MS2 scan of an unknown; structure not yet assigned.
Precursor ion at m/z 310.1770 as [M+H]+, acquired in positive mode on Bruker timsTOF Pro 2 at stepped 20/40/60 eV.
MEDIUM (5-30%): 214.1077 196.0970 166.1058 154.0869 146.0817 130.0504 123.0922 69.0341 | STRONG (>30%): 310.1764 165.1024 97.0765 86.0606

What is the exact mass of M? 309.1689
Which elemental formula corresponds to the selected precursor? C15H24N3O4+
Fragmentation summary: 214.1077 C10H16NO4+; 165.1024 C9H13N2O+; 154.0869 C8H12NO2+; 146.0817 C6H12NO3+; 130.0504 C5H8NO3+; 123.0922 C7H11N2+; 97.0765 C5H9N2+; 86.0606 C4H8NO+
Which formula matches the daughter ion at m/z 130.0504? C5H8NO3+
Single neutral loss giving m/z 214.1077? C5H8N2
Empirical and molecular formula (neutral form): C15H23N3O4
How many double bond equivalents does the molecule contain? 6
Can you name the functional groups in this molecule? carboxylic acid, amide, morpholine, pyrazole
What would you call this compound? 2-{4-[3-(3,5-dimethyl-1H-pyrazol-1-yl)butanoyl]morpholin-3-yl}acetic acid
Candidate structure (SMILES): Cc1cc(C)n(C(C)CC(=O)N2CCOCC2CC(=O)O)n1
